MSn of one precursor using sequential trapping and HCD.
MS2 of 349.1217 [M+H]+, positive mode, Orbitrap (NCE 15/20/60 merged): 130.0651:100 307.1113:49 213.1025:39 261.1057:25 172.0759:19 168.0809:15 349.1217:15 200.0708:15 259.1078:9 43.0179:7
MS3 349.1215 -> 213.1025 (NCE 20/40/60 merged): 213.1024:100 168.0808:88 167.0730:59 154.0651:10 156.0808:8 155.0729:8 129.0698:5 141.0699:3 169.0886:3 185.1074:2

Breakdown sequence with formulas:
C17H21N2O4S+ -(C4H8O3S)-> C13H13N2O+
Which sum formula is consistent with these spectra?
C17H20N2O4S
Can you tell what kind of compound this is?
Carboxylic acids and derivatives / Amino acids, peptides, and analogues
What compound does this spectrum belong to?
EiM08-11071
Give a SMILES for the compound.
CSCCC(NC(=O)Cn1cc(C(C)=O)c2ccccc21)C(=O)O
